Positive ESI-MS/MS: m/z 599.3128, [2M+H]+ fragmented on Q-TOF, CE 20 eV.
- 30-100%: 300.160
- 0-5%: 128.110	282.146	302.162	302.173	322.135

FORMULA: C18H21NO3
SMILES: c1cccc2ccc(C(=O)N3CCC(O)(COC)CC3)cc12
